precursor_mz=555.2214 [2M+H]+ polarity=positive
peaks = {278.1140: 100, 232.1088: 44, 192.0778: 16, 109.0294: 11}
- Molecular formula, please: C13H15N3O4
- Which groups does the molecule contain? carboxylic acid, amide, furan, pyrazole
- Structure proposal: Cc1cc(C(=O)Nc2cnn(C(C)(C)C(=O)O)c2)co1
- Which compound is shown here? 2-methyl-2-[4-(5-methylfuran-3-amido)-1H-pyrazol-1-yl]propanoic acid
- MS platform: Bruker timsTOF Pro 2
- CE: stepped 20/40/60 eV
- Collision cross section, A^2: 240.3
